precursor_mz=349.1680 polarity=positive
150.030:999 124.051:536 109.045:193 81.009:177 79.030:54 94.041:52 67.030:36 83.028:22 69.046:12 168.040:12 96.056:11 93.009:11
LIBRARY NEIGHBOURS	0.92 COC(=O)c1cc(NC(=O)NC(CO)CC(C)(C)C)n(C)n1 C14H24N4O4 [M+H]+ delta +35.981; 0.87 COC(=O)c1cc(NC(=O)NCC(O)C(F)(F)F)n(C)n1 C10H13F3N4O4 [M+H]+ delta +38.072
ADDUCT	[M+H]+
NEUTRAL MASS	348.1598
FORMULA	C17H21FN4O3
DIAGNOSTIC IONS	109.045 = fluorobenzyl
SMILES	COC(=O)c1cc(NC(=O)NCC(C)(C)c2ccccc2F)n(C)n1
INSTRUMENT	Bruker timsTOF Pro 2
COLLISION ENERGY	60 eV
CCS	184.4
